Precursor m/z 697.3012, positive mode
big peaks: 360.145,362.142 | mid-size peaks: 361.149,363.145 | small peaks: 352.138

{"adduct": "[2M+Na]+", "formula": "C17H24ClN3O2", "instrument": "Bruker timsTOF Pro 2", "collision_energy": "20 eV", "ccs": "257.5"}
